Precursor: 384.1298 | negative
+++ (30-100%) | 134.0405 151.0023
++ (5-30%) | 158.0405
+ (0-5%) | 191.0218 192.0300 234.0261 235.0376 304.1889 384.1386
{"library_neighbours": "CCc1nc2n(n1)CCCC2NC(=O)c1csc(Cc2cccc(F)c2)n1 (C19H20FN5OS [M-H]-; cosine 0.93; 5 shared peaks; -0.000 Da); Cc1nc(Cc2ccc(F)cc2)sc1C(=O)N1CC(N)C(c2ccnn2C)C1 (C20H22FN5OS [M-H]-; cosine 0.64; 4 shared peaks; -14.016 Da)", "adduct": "[M-H]-", "formula": "C19H20FN5OS", "fragments": "192.0300 C10H7FNS-", "smiles": "CCc1nc2n(n1)CC(NC(=O)c1csc(Cc3ccc(F)cc3)n1)CC2", "instrument": "Bruker timsTOF Pro 2", "collision_energy": "40 eV", "ccs": "215.3"}
